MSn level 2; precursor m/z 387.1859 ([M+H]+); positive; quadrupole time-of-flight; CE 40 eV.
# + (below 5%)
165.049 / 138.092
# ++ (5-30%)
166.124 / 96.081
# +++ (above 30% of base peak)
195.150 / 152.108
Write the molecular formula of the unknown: C20H26N4O2S
Give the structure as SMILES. Cc1ccc2nc(NC(=O)CN3CCC(N4CCCCC4=O)CC3)sc2c1
